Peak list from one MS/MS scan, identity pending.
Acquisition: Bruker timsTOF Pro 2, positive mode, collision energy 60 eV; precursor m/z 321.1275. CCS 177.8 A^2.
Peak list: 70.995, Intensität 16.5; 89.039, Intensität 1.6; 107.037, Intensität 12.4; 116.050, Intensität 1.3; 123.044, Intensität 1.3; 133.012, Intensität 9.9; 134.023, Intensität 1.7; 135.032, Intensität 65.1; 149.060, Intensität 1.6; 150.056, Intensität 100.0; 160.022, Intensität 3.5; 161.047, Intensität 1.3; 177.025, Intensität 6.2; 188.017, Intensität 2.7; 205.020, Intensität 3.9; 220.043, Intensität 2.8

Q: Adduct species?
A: [M+H]+
Q: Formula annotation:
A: C16H20N2O3S
Q: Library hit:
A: 2-methoxy-4-{4-[(3-methylmorpholin-4-yl)methyl]-1,3-thiazol-2-yl}phenol
Q: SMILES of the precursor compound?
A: COc1cc(-c2nc(CN3CCOCC3C)cs2)ccc1O
